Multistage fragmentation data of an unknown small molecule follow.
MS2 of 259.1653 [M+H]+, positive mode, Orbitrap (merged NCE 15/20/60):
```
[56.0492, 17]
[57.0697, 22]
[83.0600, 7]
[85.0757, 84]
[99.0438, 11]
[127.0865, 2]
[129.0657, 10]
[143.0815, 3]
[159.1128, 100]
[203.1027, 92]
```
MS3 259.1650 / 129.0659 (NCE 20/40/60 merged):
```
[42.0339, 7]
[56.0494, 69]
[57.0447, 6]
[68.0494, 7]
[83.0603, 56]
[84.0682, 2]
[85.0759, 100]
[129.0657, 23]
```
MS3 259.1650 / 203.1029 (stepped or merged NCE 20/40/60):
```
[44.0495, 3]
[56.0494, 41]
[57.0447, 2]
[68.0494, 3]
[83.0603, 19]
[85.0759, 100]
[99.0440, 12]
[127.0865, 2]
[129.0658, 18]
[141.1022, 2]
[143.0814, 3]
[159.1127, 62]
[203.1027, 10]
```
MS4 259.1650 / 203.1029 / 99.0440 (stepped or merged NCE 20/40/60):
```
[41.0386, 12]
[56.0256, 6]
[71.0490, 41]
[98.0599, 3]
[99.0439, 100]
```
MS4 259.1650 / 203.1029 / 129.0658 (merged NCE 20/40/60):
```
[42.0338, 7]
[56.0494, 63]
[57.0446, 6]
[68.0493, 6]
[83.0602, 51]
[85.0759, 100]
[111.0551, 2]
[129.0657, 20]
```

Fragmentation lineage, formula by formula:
C12H23N2O4+, minus C7H14O2 gives C5H9N2O2+
C12H23N2O4+, minus C4H8 gives C8H15N2O4+, minus C3H8N2O2 gives C5H7O2+
C12H23N2O4+, minus C4H8 gives C8H15N2O4+, minus C3H6O2 gives C5H9N2O2+
{"formula": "C12H22N2O4", "smiles": "COC(=O)CC1CN(C(=O)OC(C)(C)C)CCN1"}
